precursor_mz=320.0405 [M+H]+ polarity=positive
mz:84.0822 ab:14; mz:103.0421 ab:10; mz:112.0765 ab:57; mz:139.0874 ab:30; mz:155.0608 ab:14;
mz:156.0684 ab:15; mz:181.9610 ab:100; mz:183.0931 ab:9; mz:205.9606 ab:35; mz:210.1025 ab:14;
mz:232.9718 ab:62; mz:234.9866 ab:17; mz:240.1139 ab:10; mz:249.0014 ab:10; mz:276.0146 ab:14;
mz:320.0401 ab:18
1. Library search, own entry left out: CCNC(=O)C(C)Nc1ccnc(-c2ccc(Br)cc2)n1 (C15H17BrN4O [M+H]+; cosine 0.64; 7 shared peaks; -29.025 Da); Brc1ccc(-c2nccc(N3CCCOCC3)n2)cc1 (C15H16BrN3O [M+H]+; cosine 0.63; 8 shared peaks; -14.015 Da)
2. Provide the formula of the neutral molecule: C14H14BrN3O
3. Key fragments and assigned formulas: 234.9866 C10H8BrN2+; 232.9718 C10H6BrN2+; 156.0684 C10H8N2+
4. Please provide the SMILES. Brc1ccc(-c2nccc(N3CCOCC3)n2)cc1
5. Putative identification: 4-[2-(4-bromophenyl)pyrimidin-4-yl]morpholine
6. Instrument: Bruker timsTOF Pro 2
7. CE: 60 eV
8. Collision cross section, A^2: 166.5
